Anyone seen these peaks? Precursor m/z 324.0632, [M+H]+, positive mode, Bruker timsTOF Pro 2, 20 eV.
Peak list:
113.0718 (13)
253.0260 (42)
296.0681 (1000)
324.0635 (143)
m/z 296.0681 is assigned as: C10H13F3N3O2S+
What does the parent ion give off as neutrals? CO (carbon monoxide) to 296.0681
Formula: C11H12F3N3O3S
Notes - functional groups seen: lactam; sulfonamide; pyridine; piperazine; trifluoromethyl
Tentative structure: CC1C(=O)NCCN1S(=O)(=O)c1ccc(C(F)(F)F)nc1
What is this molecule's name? 3-methyl-4-{[6-(trifluoromethyl)pyridin-3-yl]sulfonyl}piperazin-2-one
